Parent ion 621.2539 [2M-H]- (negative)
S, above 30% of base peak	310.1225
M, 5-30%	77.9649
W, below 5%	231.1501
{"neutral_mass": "311.1304", "formula": "C14H21N3O3S", "precursor_ion": "C28H41N6O6S2-", "fragments": "310.1225 C14H20N3O3S-, 77.9649 NO2S-", "groups": "amide; aniline nitrogen; sulfonamide; benzene ring", "smiles": "CCC(CC)C(=O)Nc1ccc2c(c1)N(S(N)(=O)=O)CC2", "instrument": "Bruker timsTOF Pro 2", "collision_energy": "stepped 20/40/60 eV", "ccs": "232.9"}
